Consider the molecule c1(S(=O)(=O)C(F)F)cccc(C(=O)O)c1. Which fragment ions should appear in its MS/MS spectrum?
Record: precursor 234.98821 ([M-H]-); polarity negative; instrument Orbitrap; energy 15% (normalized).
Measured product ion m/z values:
s [> 30 %]:
114.96657 [CHF2O2S-]; 125.00607; 141.00101; 234.98764 [C8H5F2O4S-]
